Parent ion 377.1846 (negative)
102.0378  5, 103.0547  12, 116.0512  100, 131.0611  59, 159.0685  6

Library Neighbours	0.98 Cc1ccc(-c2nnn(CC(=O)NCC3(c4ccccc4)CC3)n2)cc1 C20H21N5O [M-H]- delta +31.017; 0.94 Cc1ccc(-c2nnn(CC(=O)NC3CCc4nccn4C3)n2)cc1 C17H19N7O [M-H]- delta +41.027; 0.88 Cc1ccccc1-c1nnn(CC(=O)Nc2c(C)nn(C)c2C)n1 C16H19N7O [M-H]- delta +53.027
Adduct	[M-H]-
Formula	C19H22N8O
Rdbe	13
Smiles	O=C(Cn1nnc(-c2ccc(C)cc2)n1)NC1CCCN(c2cccnn2)C1
Instrument	Bruker timsTOF Pro 2
Collision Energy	60 eV
Ccs	199.1
